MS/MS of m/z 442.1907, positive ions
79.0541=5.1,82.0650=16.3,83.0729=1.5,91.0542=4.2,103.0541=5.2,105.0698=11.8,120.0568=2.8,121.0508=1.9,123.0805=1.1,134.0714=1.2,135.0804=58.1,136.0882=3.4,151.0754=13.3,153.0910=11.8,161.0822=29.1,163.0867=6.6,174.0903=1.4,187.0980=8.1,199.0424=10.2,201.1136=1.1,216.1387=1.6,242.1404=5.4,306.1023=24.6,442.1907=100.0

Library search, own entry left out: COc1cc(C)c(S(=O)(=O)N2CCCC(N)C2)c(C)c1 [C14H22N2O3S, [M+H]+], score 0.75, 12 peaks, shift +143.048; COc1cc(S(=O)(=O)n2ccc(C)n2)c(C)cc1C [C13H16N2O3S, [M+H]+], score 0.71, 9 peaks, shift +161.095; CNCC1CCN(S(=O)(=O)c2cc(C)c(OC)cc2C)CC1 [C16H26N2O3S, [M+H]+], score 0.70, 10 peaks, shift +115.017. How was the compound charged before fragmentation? [M+H]+. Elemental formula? C22H27N5O3S. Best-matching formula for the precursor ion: C22H28N5O3S+. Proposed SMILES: COc1cc(C)c(S(=O)(=O)N2CCC(c3nnc4ccc(C5CC5)nn34)CC2)cc1C. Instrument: Orbitrap ID-X. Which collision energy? stepped or merged NCE 20/45/60.
